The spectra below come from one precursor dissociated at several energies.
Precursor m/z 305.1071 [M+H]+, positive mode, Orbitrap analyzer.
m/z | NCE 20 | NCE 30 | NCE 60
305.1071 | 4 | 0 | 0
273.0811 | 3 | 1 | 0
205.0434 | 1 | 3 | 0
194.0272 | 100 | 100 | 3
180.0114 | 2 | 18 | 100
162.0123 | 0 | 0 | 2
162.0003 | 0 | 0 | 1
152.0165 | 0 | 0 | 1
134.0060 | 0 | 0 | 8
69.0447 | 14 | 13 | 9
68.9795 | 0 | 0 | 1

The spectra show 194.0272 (C9H8NO2S+) as the strongest signal at low energy, with 180.0114 (C8H6NO2S+) taking its place at high energy.
Q: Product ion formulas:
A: 194.0272 C9H8NO2S+, 180.0114 C8H6NO2S+, 69.0447 C3H5N2+
Q: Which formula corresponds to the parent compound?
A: C14H16N4O2S
Q: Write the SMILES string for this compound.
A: COC(=O)c1cc2cc(CNCCn3ccnc3)sc2[nH]1
